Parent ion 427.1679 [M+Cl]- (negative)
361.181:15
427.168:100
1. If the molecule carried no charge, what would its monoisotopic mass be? 392.1999
2. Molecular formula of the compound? C22H29FO5
3. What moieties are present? ketone, alcohol, steroid-type tetracycle
4. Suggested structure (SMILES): CC1CC2C3CCC4=CC(=O)C=CC4(C)C3(F)C(O)CC2(C)C1(O)C(=O)CO
5. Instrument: Orbitrap ID-X
6. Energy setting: NCE 20%
